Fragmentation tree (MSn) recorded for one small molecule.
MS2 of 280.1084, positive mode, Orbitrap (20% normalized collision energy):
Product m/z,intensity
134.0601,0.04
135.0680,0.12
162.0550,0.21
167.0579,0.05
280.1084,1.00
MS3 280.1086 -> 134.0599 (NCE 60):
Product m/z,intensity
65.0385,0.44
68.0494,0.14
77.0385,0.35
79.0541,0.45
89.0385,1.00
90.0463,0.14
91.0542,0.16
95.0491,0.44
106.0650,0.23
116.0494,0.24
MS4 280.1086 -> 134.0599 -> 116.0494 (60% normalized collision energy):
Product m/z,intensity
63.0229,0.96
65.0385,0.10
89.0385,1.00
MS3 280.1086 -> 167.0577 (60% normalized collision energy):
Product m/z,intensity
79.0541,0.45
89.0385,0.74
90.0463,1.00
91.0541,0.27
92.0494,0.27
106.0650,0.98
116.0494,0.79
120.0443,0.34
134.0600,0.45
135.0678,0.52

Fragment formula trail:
C16H14N3O2+ -(C8H6N2O)-> C8H8NO+ -(H2O)-> C8H6N+
{"adduct": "[M+H]+", "formula": "C16H13N3O2", "smiles": "O=c1cc(-c2nc(-c3ccccc3)no2)cc(C2CC2)[nH]1"}
